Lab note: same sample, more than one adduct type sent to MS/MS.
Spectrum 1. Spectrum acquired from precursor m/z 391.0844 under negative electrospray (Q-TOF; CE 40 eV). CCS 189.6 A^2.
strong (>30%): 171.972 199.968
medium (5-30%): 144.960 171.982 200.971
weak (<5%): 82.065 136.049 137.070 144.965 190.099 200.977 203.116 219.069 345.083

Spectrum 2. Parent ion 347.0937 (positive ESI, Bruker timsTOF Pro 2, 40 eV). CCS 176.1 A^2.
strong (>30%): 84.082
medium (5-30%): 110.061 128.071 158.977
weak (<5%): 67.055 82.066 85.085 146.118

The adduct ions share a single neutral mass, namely 346.0862 from 391.0844 as [M+HCOO]-, 346.0864 from 347.0937 as [M+H]+.
Based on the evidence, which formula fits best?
C15H20Cl2N2O3
What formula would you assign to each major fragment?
from the [M+HCOO]- precursor, 199.968 C8H4Cl2NO-, 171.972 C7H4Cl2N-, 144.960 C6H3Cl2-, 82.065 C5H8N-
Resolved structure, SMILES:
O=C(NCc1ccc(Cl)c(Cl)c1)N1CCCC(OCCO)C1
Identify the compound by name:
N-[(3,4-dichlorophenyl)methyl]-3-(2-hydroxyethoxy)piperidine-1-carboxamide
